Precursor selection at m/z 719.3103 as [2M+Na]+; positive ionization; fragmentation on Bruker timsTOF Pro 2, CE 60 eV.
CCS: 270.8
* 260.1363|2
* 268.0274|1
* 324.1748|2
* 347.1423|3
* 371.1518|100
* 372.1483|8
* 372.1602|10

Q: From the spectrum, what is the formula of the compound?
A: C17H21FN4O3
Q: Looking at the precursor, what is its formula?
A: C34H42F2N8NaO6+
